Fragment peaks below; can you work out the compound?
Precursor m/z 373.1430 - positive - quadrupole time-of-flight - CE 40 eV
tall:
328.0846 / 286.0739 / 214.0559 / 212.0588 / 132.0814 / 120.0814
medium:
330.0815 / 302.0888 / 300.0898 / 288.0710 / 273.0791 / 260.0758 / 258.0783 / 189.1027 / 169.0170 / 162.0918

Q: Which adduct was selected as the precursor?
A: [M+H]+
Q: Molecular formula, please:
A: C19H21ClN4O2
Q: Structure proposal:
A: CC(=O)Nc1ccc2c(c1)CN(c1ncc(C(=O)N(C)C)cc1Cl)CC2
Q: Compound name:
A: 5-chloro-6-(7-acetamido-1,2,3,4-tetrahydroisoquinolin-2-yl)-N,N-dimethylpyridine-3-carboxamide
